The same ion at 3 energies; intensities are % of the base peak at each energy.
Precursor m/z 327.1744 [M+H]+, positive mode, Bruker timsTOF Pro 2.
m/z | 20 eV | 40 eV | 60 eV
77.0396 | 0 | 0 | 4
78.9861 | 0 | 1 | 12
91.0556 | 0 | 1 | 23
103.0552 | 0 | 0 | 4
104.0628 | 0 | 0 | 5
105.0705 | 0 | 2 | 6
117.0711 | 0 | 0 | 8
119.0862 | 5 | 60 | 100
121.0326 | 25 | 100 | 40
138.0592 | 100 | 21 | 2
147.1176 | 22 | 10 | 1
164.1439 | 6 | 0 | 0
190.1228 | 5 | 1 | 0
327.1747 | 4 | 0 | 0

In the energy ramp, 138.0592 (C4H12NO2S+) starts as the base peak and 119.0862 (C9H11+) ends as it.
1. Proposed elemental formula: C16H26N2O3S
2. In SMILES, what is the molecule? C(CNC(=O)NC(C)Cc1cc(C)cc(C)c1)CS(C)(=O)=O
